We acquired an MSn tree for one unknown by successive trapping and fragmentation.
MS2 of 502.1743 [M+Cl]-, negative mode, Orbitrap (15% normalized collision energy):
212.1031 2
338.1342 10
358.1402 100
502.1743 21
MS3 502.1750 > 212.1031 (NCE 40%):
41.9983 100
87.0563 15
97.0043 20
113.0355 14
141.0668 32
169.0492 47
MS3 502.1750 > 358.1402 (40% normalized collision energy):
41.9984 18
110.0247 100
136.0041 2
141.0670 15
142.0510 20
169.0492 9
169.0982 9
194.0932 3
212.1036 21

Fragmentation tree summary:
C22H30ClFN3O7- -(C13H16ClFO4)-> C9H14N3O3-
C22H30ClFN3O7- -(C4H10ClFO2)-> C18H20N3O5-
{"formula": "C22H30FN3O7", "class": "Peptidomimetics / Hybrid peptides", "smiles": "COC(=O)CC(NC(=O)C(C)NC(=O)C(NC(=O)OCc1ccccc1)C(C)C)C(=O)CF"}
